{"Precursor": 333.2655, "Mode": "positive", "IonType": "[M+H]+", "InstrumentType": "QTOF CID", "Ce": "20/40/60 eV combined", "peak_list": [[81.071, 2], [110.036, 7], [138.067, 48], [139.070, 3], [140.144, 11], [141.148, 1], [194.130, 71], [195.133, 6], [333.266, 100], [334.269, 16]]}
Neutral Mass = 332.2576
Formula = C19H32N4O
Fragments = 194.130 C10H16N3O+; 140.144 C9H18N+; 138.067 C6H8N3O+
Smiles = CCc1c(NC(=O)N2CCC(C)C3(CCC3)C2)cnn1CC(C)C
